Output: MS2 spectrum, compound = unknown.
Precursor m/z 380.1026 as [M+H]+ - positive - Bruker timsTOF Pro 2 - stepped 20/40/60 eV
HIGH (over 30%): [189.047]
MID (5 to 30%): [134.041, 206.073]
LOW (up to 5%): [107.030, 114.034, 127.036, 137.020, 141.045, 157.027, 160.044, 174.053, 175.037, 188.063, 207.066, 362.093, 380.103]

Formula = C18H13F4N3O2
Smiles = Fc1cc(C(CO)NC(=O)c2ccn(-c3ccccc3F)n2)cc(F)c1F
